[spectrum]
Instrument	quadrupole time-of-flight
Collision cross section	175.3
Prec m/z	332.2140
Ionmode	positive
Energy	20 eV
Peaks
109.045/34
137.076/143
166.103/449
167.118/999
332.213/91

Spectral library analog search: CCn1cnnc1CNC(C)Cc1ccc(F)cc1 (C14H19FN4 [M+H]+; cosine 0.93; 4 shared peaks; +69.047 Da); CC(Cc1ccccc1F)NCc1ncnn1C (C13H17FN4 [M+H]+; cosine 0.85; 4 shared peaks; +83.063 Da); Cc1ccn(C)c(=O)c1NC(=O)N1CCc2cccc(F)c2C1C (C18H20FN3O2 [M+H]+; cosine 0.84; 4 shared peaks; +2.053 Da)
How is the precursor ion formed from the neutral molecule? [M+H]+
Formulas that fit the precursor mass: C11H28ClF2N7 (+1.3 ppm), C19H26FN3O (+2.2 ppm), C9H27F2N9S (-3.3 ppm), C9H24F3N9O (+3.4 ppm); 16 CHNOPSFCl formulas within 10 ppm
Which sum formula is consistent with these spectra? C19H26FN3O
Key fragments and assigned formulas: 167.118 C9H15N2O+, 166.103 C10H13FN+, 137.076 C9H10F+, 109.045 C7H6F+
Are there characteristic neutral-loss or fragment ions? 109.045 = fluorobenzyl
Predicted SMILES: CCn1nccc1C1OCCC1CNC(C)Cc1ccc(F)cc1
Compound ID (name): {[(2R,3S)-2-(1-ethyl-1H-pyrazol-5-yl)oxolan-3-yl]methyl}[1-(4-fluorophenyl)propan-2-yl]amine
